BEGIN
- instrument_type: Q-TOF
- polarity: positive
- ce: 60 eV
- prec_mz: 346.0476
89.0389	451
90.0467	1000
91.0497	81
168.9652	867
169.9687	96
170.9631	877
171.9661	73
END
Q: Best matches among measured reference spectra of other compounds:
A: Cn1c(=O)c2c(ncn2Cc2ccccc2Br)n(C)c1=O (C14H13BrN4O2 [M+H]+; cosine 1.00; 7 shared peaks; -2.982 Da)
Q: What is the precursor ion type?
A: [M+H]+
Q: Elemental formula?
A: C14H20BrNO2S
Q: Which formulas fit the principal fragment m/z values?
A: 168.9652 C7H6Br+, 90.0467 C7H6+, 89.0389 C7H5+
Q: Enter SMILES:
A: CCCN(Cc1ccccc1Br)C1CCS(=O)(=O)C1
